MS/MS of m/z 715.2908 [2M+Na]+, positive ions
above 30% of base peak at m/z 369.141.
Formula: C16H21F3N2O3
Rdbe: 6
Instrument: Bruker timsTOF Pro 2
Collision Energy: 40 eV
Ccs: 257.8
